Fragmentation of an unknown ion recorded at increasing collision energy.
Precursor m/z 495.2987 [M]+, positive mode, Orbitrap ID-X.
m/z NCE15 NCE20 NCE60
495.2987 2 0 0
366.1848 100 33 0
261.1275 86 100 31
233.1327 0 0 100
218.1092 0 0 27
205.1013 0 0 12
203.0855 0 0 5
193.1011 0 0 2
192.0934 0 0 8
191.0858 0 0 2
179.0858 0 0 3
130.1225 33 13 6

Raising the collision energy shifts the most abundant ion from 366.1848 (C26H24NO+) to 233.1327 (C18H17+).
Question: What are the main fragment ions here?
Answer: 366.1848 C26H24NO+; 261.1275 C19H17O+; 233.1327 C18H17+; 218.1092 C17H14+; 205.1013 C16H13+; 130.1225 C7H16NO+
Question: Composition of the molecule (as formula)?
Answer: C33H39N2O2+
Question: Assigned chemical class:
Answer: Anilides
Question: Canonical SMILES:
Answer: Cc1ccc(-c2ccc3c(c2)C=C(C(=O)Nc2ccc(C[N+](C)(C)C4CCOCC4)cc2)CCC3)cc1
